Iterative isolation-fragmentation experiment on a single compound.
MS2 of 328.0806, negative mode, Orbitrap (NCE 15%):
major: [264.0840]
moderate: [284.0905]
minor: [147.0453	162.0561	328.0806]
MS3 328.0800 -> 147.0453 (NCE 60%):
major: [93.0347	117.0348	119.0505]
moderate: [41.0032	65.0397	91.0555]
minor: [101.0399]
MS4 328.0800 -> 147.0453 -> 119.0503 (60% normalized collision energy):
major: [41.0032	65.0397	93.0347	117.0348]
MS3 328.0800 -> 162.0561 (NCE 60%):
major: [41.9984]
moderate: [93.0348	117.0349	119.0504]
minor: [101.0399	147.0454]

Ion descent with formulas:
C15H13F3NO4- -(C6H6F3NO2)-> C9H7O2- -(CO)-> C8H7O-
C15H13F3NO4- -(C6H5F3O2)-> C9H8NO2-
1. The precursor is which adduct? [M-H]-
2. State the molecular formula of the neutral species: C15H14F3NO4
3. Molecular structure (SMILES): O=C(C1COc2ccccc21)N1CCC(C(=O)O)(C(F)(F)F)C1
